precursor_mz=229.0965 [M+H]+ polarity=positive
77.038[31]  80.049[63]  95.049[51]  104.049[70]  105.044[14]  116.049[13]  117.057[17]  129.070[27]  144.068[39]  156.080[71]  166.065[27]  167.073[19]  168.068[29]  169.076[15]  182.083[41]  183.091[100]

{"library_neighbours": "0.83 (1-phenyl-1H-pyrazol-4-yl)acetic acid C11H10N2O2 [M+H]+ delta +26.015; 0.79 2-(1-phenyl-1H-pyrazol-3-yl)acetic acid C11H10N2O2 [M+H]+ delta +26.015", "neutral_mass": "228.0899", "formula": "C13H12N2O2", "neutral_losses": "CH2O2 (formic acid (or H2O + CO)) to 183.091", "groups": "carboxylic acid, benzene ring, pyrazole", "smiles": "O=C(O)C1CC1c1cnn(-c2ccccc2)c1", "instrument": "Orbitrap ID-X", "collision_energy": "NCE 45%"}
